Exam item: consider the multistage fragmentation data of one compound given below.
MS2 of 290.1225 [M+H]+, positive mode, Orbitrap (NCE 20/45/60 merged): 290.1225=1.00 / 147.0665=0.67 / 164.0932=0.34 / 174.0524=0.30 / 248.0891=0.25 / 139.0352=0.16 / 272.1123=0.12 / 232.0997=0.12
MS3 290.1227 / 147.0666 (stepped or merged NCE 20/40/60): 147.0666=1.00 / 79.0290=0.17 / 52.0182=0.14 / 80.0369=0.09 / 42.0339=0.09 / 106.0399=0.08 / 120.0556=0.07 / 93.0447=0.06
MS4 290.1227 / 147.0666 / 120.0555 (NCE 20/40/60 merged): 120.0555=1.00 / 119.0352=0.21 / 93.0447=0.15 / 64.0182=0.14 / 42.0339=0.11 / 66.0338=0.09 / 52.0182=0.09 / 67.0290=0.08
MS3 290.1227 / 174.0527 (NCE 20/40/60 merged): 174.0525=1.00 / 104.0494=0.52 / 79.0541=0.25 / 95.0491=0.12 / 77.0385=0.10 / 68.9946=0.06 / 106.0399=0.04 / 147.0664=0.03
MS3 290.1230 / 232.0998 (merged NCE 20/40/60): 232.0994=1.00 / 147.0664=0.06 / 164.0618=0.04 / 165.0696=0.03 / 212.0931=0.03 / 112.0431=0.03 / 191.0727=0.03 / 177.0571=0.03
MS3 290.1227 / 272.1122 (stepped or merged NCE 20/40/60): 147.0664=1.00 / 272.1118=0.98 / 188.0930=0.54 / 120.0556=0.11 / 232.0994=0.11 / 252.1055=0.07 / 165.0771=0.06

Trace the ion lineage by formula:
C11H15F3N5O+, minus C4H8F3NO gives C7H7N4+, minus CHN gives C6H6N3+
C11H15F3N5O+, minus F2H4O gives C11H11FN5+
C11H15F3N5O+, minus H2O gives C11H13F3N5+
formula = C11H14F3N5O
smiles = Cc1nc(NC(CO)CC(F)(F)F)c2cnn(C)c2n1
